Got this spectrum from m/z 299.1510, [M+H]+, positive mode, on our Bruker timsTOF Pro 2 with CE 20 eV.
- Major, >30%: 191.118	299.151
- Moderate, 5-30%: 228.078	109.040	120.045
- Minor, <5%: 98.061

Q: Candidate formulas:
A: C13H27FO2S2 (+0.2 ppm), C11H21F3N4S (-0.6 ppm), C16H18N4O2 (+2.5 ppm); 29 CHNOPSFCl formulas within 10 ppm
Q: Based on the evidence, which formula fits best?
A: C16H18N4O2
Q: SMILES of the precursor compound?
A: Cc1cc(C(=O)Nc2ccc(C(=O)N3CCCC3)cc2)[nH]n1
Q: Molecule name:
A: 3-methyl-N-[4-(pyrrolidine-1-carbonyl)phenyl]-1H-pyrazole-5-carboxamide
